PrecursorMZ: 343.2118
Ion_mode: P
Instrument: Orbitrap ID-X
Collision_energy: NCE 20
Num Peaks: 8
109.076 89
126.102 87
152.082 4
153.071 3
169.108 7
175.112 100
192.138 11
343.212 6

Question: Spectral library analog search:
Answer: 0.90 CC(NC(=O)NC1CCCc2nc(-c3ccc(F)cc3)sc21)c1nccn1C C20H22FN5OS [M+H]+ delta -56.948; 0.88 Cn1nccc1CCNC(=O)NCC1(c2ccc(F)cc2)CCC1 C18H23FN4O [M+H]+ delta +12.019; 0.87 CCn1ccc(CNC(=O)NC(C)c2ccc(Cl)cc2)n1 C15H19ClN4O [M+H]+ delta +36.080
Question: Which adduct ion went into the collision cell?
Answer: [M+H]+
Question: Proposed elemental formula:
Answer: C19H26N4O2
Question: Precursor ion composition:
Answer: C19H27N4O2+
Question: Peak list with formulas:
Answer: 192.138 C12H18NO+, 175.112 C12H15O+, 169.108 C7H13N4O+, 126.102 C6H12N3+, 109.076 C6H9N2+
Question: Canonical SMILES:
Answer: N(CCc1cnn(C)c1)C(=O)NC1CCCc2c(cccc2OC)C1
